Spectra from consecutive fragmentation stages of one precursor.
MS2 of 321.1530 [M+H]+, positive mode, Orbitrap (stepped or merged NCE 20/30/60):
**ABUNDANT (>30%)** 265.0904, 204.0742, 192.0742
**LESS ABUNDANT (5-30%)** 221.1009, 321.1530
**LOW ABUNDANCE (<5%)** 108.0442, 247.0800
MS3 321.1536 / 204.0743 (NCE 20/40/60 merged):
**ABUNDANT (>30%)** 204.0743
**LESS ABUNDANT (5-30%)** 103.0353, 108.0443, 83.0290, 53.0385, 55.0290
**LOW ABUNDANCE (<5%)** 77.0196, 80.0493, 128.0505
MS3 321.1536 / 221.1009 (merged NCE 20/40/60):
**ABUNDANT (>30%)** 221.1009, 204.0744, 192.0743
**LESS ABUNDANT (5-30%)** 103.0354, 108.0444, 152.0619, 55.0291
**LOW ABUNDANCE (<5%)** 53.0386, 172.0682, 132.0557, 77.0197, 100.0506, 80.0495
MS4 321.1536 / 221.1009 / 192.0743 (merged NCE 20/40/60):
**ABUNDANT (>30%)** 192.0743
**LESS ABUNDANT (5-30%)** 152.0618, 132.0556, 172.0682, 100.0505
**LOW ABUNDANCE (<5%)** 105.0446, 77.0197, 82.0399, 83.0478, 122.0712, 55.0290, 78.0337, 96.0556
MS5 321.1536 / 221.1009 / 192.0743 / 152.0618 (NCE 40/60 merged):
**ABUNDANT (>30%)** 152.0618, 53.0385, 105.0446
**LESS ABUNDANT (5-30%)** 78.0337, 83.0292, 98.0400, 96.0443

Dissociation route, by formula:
C13H20F3N4O2+, minus C5H11NO2 gives C8H9F3N3+
C13H20F3N4O2+, minus C5H8O2 gives C8H12F3N4+, minus CH3N gives C7H9F3N3+, minus F2H2 gives C7H7FN3+
Give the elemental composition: C13H19F3N4O2
Candidate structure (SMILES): CC(C)(C)OC(=O)NCc1nnc2n1CC(C(F)(F)F)CC2
